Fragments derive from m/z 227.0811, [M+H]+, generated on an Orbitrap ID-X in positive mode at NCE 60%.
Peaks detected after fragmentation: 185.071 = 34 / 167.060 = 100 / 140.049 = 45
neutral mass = 226.0742
candidate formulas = C13H10N2O2 (-1.8 ppm), C5H12ClFN6O (-3.1 ppm), C6H10N8S (-4.8 ppm); 6 CHNOPSFCl formulas within 5 ppm
formula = C13H10N2O2
precursor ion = C13H11N2O2+
np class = Alkaloids / Tryptophan alkaloids / Carboline alkaloids
smiles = c1ccc2[nH]c3c(C(=O)OC)nccc3c2c1
name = Methyl 9H-pyrido(3,4-b)indole-1-carboxylate
